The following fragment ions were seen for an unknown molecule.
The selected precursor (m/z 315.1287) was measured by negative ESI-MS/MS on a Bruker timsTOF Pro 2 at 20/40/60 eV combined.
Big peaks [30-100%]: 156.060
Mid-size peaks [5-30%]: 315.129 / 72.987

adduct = [M-H]-
formula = C16H20N4OS
groups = urea, benzene ring
smiles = CC(C)Cc1nnc(NC(=O)NC2Cc3ccccc3C2)s1
name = 1-(2,3-dihydro-1H-inden-2-yl)-3-[5-(2-methylpropyl)-1,3,4-thiadiazol-2-yl]urea
